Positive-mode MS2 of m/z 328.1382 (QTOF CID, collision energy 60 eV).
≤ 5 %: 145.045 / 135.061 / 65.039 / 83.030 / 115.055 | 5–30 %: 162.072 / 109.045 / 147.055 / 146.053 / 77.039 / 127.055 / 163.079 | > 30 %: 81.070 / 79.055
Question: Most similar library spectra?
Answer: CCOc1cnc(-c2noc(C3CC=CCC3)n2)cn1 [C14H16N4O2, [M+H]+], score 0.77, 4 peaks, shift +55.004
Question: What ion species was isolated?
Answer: [M+H]+
Question: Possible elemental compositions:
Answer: C16H22FNO3S (+1.5 ppm), C11H17N7O5 (+5.5 ppm), C8H18F5N5O3 (-6.3 ppm); 43 CHNOPSFCl formulas within 10 ppm
Question: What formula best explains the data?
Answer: C16H22FNO3S
Question: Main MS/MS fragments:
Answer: 162.072 C10H9FN+, 81.070 C6H9+, 79.055 C6H7+
Question: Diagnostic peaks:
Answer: 109.045 = fluorobenzyl; 77.039 = phenyl
Question: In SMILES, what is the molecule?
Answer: O=S1(=O)CCC(CN2CC(O)CC2c2ccc(F)cc2)CC1
